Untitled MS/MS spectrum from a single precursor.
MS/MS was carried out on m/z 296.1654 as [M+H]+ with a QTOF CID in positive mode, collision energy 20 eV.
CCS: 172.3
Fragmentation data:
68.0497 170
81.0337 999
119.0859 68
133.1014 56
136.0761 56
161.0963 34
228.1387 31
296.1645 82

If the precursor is [M+H]+, then M = 296.1654 - 1.0073 = 295.1581 Da.
Against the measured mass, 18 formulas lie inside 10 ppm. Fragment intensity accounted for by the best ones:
C16H22FNO3 -0.8 ppm, 98%
C19H21NO2 +3.0 ppm, 100%
C12H18FN7O +8.3 ppm, 100%
Coverage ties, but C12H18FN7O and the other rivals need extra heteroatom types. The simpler C19H21NO2 is right (+3.0 ppm; RDBE 10).
Here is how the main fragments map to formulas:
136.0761 C8H10NO+, loss of C11H12O
133.1014 C10H13+, loss of C9H9NO2
119.0859 C9H11+, loss of C10H11NO2
81.0337 C5H5O+, loss of C14H17NO
68.0497 C4H6N+, loss of C15H16O2
Fragment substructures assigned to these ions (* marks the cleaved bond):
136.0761 *N(CC#C)Cc1ccco1
133.1014 *CCc1ccc(CC)cc1
119.0859 *Cc1ccc(CC)cc1
81.0337 *Cc1ccco1
Spectrum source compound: o1cccc1CN(CC#C)C(=O)CCc1ccc(CC)cc1, C19H21NO2.
